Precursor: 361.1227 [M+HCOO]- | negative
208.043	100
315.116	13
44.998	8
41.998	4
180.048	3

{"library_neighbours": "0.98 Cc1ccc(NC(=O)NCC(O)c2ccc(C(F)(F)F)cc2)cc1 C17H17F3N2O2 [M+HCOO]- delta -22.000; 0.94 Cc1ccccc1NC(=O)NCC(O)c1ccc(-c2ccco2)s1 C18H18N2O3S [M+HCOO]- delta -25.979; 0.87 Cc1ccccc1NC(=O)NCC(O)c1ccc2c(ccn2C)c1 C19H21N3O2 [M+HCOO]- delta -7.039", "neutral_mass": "316.1245", "formula": "C17H20N2O2S", "smiles": "CSc1ccc(C(O)CNC(=O)Nc2ccccc2C)cc1", "instrument": "Orbitrap ID-X", "collision_energy": "NCE 20"}
